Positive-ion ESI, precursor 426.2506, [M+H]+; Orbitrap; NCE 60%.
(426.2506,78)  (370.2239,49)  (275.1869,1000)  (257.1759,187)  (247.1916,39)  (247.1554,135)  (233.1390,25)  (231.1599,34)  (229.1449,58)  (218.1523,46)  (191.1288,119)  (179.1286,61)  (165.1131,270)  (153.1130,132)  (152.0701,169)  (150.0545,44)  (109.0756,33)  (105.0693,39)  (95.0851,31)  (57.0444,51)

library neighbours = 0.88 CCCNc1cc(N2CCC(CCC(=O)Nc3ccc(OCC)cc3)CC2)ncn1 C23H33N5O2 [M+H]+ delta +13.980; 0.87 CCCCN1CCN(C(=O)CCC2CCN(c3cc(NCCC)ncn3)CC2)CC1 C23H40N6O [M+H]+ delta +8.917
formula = C23H31N5O3
precursor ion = C23H32N5O3+
fragments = 275.1869 C15H23N4O+, 257.1759 C15H21N4+, 247.1554 C13H19N4O+, 165.1131 C8H13N4+, 152.0701 C8H10NO2+
smiles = CCCNc1cc(N2CCC(CCC(=O)Nc3ccc4c(c3)OCCO4)CC2)ncn1
